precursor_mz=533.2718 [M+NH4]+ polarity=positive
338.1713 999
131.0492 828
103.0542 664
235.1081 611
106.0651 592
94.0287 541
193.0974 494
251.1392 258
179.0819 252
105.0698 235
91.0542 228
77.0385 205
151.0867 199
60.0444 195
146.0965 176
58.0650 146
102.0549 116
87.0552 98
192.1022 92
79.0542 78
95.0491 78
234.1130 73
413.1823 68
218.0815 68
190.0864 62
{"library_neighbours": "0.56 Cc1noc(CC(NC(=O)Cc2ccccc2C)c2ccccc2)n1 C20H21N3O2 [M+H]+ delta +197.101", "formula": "C25H33N5O7", "precursor_ion": "C25H37N6O7+", "fragments": "338.1713 C16H24N3O5+; 251.1392 C13H19N2O3+; 235.1081 C12H15N2O3+; 193.0974 C10H13N2O2+; 131.0492 C9H7O+; 106.0651 C7H8N+; 103.0542 C8H7+; 94.0287 C5H4NO+", "smiles": "CCC(NC(=O)CC(NC(=O)C(CO)NC(=O)C(CC)NC(=O)c1ccc[nH]1)c1ccccc1)C(=O)O", "name": "Asterinin D", "instrument": "Orbitrap ID-X, MSn scans merged into one pseudo-MS2", "collision_energy": "NCE 20/30/40/60 merged"}
